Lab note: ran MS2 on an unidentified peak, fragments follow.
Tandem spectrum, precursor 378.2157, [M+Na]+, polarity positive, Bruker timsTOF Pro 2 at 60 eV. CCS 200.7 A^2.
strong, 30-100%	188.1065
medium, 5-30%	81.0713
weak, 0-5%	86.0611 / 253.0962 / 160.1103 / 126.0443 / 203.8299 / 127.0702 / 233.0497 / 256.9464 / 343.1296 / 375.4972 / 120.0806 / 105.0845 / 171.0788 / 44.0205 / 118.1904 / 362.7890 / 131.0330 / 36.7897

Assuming [M+Na]+, what neutral mass results? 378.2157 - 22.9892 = 355.2265 Da.
Formula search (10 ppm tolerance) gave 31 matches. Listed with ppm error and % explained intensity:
C21H29N3O2 +1.4 ppm, 85%
C14H26FN9O +5.8 ppm, 85%
C16H27F2N7 -8.8 ppm, 84%
C17H25N9 +9.0 ppm, 82%
Result: C21H29N3O2 (+1.4 ppm, RDBE 9). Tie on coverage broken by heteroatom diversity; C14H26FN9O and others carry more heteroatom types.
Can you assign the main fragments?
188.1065 C12H14NO+, loss of C9H15N2NaO
86.0611 C4H8NO+, loss of C17H21N2NaO
81.0713 C6H9+, loss of C15H20N3NaO2
Structure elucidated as O=C1CCCN1CC(NC(=O)N1CCC2(CCC2)CC1)c1ccccc1; its formula is C21H29N3O2.
